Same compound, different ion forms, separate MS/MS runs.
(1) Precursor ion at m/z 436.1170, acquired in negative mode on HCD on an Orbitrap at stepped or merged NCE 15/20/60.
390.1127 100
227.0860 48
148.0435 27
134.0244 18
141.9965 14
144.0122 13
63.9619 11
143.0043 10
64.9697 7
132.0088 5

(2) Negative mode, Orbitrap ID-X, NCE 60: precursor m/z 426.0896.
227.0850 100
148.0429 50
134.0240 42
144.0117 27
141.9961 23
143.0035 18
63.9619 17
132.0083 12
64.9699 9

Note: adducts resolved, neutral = 391.1188 from 436.1170 as [M+HCOO]-, 391.1202 from 426.0896 as [M+Cl]-.
{"formula": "C18H21N3O5S", "fragments": "from the [M+Cl]- precursor, 64.9699 HO2S-, 63.9619 O2S-", "smiles": "Cn1cc(S(=O)(=O)N2CCCCC2)cc1C(=O)Nc1ccc2c(c1)OCO2"}
